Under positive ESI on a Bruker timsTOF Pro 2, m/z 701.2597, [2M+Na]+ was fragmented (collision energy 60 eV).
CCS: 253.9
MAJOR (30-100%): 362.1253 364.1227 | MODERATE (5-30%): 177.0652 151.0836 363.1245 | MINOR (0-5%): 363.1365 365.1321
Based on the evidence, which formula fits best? C16H22ClN3O3
For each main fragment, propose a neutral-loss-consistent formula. 151.0836 C6H12N2NaO+
Compound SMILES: C1(NC(=O)NCCc2ccc(OC)cc2Cl)C(=O)NCCC1C
Record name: 3-[2-(2-chloro-4-methoxyphenyl)ethyl]-1-(4-methyl-2-oxopiperidin-3-yl)urea
